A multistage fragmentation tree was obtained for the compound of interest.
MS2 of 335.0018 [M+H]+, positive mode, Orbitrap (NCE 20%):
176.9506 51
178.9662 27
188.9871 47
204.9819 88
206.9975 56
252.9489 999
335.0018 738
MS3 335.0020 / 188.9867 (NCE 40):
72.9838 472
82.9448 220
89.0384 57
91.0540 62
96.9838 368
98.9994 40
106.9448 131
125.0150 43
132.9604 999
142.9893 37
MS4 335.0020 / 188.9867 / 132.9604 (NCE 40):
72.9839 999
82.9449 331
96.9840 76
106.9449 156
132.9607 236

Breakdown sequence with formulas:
C12H13Cl2N2O3S+, minus C4H6N2O2S gives C8H7Cl2O+, minus C3H4O gives C5H3Cl2+
Elemental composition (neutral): C12H12Cl2N2O3S
Tentative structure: CCOc1cc(Cl)c(S(=O)(=O)n2ccnc2C)cc1Cl
